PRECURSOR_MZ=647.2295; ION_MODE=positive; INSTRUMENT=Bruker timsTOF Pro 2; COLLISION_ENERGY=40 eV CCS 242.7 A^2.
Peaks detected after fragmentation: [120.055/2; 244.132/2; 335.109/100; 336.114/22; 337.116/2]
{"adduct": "[2M+Na]+", "formula": "C14H15F3N4O", "precursor_ion": "C28H30F6N8NaO2+", "groups": "urea; benzene ring; pyrazole; trifluoromethyl", "smiles": "Cn1ccc(NC(=O)NC(C)(c2ccccc2)C(F)(F)F)n1"}
